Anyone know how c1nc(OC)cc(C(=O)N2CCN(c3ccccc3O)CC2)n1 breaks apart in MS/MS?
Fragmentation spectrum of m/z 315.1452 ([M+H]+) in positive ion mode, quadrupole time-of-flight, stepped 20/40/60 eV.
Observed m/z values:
91.055/4
109.042/15
120.045/6
136.064/29
137.035/6
145.041/5
165.067/3
176.084/11
180.078/100
187.051/12
187.087/4
206.093/43
228.078/25
272.104/14
297.135/51
315.146/76
CCS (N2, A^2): 176.7
